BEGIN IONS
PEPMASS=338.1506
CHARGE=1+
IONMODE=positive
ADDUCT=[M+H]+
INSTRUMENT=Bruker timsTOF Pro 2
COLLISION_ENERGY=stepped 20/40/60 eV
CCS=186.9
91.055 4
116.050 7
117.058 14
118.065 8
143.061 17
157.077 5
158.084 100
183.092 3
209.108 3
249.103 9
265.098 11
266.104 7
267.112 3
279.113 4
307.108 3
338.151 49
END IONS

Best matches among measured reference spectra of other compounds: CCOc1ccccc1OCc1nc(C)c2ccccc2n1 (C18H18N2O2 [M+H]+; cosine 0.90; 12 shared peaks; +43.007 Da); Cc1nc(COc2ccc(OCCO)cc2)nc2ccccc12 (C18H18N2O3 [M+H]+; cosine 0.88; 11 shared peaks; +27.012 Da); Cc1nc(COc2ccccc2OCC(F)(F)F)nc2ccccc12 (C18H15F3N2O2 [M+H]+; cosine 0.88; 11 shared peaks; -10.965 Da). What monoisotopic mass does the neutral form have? 337.1426. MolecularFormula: C19H19N3O3. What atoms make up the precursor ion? C19H20N3O3+. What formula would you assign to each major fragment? 266.104 C16H14N2O2+; 265.098 C16H13N2O2+; 249.103 C16H13N2O+; 158.084 C10H10N2+; 143.061 C9H7N2+; 118.065 C8H8N+; 117.058 C8H7N+; 116.050 C8H6N+. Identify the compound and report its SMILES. CNC(=O)COc1ccc(OCc2nc(C)c3ccccc3n2)cc1.
